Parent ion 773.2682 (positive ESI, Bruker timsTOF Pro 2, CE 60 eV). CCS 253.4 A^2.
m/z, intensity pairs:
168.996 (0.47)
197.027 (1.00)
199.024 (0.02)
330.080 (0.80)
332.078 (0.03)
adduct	[2M+H]+
formula	C20H22N2O4S
groups	amide; sulfone; benzene ring
smiles	CCS(=O)(=O)c1ccccc1C(=O)Nc1cc(C(=O)NC2CC2)ccc1C
